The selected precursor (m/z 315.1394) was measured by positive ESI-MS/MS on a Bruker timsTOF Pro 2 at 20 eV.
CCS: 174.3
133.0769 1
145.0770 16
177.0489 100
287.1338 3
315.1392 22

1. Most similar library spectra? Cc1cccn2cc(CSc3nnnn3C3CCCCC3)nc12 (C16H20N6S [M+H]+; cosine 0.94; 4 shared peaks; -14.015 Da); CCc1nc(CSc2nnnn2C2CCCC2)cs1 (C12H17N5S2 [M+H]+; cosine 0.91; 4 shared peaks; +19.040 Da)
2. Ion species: [M+H]+
3. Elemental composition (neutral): C15H18N6S
4. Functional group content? thioether; pyridine; imidazole
5. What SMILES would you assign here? S(Cc1cn2cccc(C)c2n1)c1nnnn1C1CCCC1
